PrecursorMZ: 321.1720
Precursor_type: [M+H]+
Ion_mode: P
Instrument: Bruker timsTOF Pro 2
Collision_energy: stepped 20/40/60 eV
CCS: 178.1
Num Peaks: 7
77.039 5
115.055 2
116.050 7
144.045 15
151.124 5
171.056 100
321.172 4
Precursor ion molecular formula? C19H21N4O+. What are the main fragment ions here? 171.056 C10H7N2O+; 151.124 C9H15N2+; 144.045 C9H6NO+; 116.050 C8H6N+; 77.039 C6H5+. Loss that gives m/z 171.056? C9H14N2. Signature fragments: 77.039 = phenyl. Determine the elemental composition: C19H20N4O. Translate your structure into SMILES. O=C(c1c[nH]nc1-c1ccccc1)N1CCC(n2cccc2)CC1.
